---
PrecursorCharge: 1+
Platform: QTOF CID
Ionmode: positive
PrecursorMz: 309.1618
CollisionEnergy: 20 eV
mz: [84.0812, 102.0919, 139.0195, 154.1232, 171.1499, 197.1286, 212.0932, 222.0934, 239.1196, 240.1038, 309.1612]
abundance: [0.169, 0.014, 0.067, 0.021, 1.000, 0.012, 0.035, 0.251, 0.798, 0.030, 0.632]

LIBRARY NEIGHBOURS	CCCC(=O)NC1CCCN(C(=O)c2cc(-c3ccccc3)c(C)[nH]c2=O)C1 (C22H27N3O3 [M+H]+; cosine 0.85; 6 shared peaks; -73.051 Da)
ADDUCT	[M+H]+
FORMULA	C16H21FN2O3
FRAGMENTS	239.1196 C12H16FN2O2+; 222.0934 C12H13FNO2+; 171.1499 C9H19N2O+
DIAGNOSTIC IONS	84.0812 = tetrahydropyridinium (piperidine type)
GROUPS	amide; phenol; benzene ring; piperidine; aryl fluoride
SMILES	CC(C)C(=O)NC1CCCN(C(=O)c2c(O)cccc2F)C1
NAME	N-[1-(2-fluoro-6-hydroxybenzoyl)piperidin-3-yl]-2-methylpropanamide
